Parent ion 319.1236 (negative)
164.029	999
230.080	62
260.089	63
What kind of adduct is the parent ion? [M-H]-
Anyone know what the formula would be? C15H20N4O2S
Proposed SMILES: Cc1csc2c(NC(CC(N)=O)C3CCOCC3)ncnc12
MS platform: Bruker timsTOF Pro 2
Which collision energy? 40 eV
Collision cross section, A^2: 177.6
